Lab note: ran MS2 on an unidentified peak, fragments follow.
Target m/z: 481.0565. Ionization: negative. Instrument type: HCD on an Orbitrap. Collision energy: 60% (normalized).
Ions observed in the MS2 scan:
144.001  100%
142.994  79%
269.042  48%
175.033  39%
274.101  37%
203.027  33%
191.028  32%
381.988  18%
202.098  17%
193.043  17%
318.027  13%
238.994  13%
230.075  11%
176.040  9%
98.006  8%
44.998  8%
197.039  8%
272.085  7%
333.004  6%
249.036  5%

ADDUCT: [M-H]-
FORMULA: C20H20ClFN4O3S2
SMILES: Cc1csc(-c2cc(S(=O)(=O)Nc3cc(F)ccc3Cl)cn2CC(=O)N2CCCC2)n1
